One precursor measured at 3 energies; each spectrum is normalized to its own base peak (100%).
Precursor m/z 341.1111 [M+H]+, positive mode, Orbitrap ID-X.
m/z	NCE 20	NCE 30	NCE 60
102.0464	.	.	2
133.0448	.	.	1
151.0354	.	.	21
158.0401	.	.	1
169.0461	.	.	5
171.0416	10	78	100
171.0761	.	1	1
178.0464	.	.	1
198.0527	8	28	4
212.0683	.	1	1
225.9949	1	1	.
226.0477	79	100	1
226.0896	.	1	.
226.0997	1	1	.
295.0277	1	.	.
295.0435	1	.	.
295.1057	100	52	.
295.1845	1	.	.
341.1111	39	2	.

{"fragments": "295.1057 C15H14F3N2O+, 226.0477 C11H7F3NO+, 198.0527 C10H7F3N+", "formula": "C16H15F3N2O3", "smiles": "O=C(O)C1CCCN1Cc1coc(-c2ccccc2C(F)(F)F)n1"}
